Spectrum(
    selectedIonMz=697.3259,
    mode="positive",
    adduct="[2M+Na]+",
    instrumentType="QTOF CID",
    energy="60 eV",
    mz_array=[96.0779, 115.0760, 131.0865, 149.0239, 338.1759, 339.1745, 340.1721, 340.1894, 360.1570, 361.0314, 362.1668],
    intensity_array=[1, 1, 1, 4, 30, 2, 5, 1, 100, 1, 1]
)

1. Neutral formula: C21H23NO3
2. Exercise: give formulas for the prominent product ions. 360.1570 C21H23NNaO3+; 149.0239 C8H5O3+
3. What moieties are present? amide; benzene ring; piperidine
4. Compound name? 1-(1,3-dioxaindane-5-carbonyl)-3-[(4-methylphenyl)methyl]piperidine
5. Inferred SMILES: Cc1ccc(CC2CCCN(C(=O)c3ccc4c(c3)OCO4)C2)cc1
